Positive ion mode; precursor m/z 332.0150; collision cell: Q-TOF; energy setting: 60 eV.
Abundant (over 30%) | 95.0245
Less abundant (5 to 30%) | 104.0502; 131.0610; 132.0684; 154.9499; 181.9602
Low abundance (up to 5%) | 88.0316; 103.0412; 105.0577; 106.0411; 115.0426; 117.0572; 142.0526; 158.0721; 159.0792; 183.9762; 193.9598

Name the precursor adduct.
[M+H]+
neutral_monoisotopic_mass:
331.0069
Elemental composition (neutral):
C13H10BrN5O
Rings/DBs:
11
Groups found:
amide, benzene ring, pyrazole, aryl bromide
Identity:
N-[1-(2-bromophenyl)-1H-pyrazol-4-yl]-1H-pyrazole-3-carboxamide
Write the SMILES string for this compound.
O=C(Nc1cnn(-c2ccccc2Br)c1)c1cc[nH]n1
